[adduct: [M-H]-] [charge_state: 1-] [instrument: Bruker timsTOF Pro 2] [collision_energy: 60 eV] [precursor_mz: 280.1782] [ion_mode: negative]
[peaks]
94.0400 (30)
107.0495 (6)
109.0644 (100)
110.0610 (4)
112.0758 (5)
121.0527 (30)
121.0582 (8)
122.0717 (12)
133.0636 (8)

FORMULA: C13H23N5O2
SMILES: O=C(NC)C1(COC)CCCN1Cc1n[nH]c(CC)n1
